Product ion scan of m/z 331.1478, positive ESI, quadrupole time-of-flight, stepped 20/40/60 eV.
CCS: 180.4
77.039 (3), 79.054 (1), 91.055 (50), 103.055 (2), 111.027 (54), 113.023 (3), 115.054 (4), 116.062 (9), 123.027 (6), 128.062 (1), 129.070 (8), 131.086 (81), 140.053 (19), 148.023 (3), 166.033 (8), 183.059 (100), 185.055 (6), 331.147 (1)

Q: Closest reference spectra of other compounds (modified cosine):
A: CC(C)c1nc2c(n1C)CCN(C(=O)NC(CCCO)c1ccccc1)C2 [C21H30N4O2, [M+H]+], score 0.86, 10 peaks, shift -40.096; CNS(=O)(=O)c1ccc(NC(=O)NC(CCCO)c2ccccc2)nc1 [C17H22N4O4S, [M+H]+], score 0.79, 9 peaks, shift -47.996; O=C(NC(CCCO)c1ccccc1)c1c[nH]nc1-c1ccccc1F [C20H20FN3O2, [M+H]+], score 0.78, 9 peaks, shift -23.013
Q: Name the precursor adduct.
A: [M+H]+
Q: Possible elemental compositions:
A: C18H22N2O2S (+1.0 ppm), C15H21ClF2N4 (-5.3 ppm), C20H23ClO2 (+5.7 ppm), C16H21F3N2S (+8.4 ppm), C15H26N2O2S2 (-9.2 ppm); 58 CHNOPSFCl formulas within 10 ppm
Q: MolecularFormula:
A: C18H22N2O2S
Q: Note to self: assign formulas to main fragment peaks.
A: 183.059 C8H11N2OS+, 131.086 C10H11+, 111.027 C6H7S+
Q: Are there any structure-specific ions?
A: 91.055 = benzyl/tropylium, 77.039 = phenyl
Q: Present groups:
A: alcohol, urea, benzene ring, thiophene
Q: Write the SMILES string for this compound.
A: O=C(NC(CCCO)c1ccccc1)N1CCc2sccc2C1
Q: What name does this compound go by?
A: N-(4-hydroxy-1-phenylbutyl)-4H,5H,6H,7H-thieno[3,2-c]pyridine-5-carboxamide
